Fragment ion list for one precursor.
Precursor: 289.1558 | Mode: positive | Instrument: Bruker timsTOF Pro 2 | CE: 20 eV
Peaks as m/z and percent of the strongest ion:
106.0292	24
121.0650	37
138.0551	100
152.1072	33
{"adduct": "[M+H]+", "precursor_ion": "C16H21N2O3+", "formula": "C16H20N2O3", "rdbe": "8", "smiles": "c1(C(=O)OC)cc(CN(C)C(C)c2cccc(O)c2)c[nH]1"}
